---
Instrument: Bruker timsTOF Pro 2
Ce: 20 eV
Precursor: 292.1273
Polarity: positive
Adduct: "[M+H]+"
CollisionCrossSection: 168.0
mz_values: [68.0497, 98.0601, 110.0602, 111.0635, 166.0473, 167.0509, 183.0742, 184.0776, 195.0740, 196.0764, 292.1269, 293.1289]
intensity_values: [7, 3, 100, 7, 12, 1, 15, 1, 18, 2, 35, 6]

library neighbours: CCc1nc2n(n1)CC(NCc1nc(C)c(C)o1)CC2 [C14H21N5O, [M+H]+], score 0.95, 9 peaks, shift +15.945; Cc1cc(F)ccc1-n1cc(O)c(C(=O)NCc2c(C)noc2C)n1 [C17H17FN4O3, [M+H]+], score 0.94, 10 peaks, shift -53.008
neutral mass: 291.1195
formula: C12H16F3N3O2
smiles: Cc1noc(C)c1CNC(=O)C1CNCC1C(F)(F)F
